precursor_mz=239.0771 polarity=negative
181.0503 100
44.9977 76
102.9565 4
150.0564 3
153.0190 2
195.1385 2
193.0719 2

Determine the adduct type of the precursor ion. [M+HCOO]-
Candidate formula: C7H14O6
State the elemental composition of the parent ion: C8H15O8-
MS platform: Orbitrap ID-X
CE: 20% (normalized)
